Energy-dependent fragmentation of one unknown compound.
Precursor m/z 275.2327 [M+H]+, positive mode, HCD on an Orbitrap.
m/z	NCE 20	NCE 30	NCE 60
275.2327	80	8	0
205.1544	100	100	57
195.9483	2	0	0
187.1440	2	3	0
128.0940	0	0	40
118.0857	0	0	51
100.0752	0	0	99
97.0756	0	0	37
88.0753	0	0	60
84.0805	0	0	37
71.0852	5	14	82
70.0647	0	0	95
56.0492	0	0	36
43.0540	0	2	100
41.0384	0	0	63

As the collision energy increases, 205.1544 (C9H21N2O3+) gives way to 43.0540 (C3H7+) as the dominant ion.
Q: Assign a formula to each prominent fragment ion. 205.1544 C9H21N2O3+, 128.0940 C6H12N2O+, 118.0857 C5H12NO2+, 100.0752 C5H10NO+, 97.0756 C5H9N2+, 88.0753 C4H10NO+, 84.0805 C5H10N+, 71.0852 C5H11+
What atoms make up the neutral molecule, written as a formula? C14H30N2O3
Identify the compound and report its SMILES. CCC(C)(C)OCC(O)CN1CCN(CCO)CC1
